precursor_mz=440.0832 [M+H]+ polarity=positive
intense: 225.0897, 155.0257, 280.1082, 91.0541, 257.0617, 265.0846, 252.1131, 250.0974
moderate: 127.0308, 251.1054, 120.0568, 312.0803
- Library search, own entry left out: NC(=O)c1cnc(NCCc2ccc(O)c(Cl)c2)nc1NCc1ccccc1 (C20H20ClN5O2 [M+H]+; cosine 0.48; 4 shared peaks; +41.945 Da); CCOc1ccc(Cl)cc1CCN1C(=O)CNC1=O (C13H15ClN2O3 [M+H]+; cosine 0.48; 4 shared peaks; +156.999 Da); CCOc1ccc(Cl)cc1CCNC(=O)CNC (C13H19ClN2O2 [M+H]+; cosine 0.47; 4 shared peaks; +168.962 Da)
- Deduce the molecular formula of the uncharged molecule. C22H18ClN3O3S
- Assigned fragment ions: 280.1082 C16H14N3O2+, 155.0257 C8H8ClO+, 91.0541 C7H7+
- Which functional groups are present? amide, lactam, benzene ring, pyridine, aryl chloride
- Structure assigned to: 2-(3-chlorophenoxy)-N-(6-methyl-5-oxo-5,6-dihydropyrido[2,3-b][1,5]benzothiazepin-9-yl)propanamide
- Enter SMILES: CC(Oc1cccc(Cl)c1)C(=O)Nc1ccc2c(c1)Sc1ncccc1C(=O)N2C
- Which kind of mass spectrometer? Orbitrap ID-X
- Collision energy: NCE 60
